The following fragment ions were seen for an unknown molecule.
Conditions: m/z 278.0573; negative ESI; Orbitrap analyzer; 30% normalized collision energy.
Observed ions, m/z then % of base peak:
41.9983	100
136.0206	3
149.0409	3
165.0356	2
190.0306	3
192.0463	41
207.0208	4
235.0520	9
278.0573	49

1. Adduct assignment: [M-H]-
2. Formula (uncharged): C12H10FN3O4
3. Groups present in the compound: amide, imide, urea, benzene ring, aryl fluoride
4. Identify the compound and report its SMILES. c1cc2c(cc1F)C1(CC(C(N)=O)O2)NC(=O)NC1=O
5. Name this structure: Fidarestat
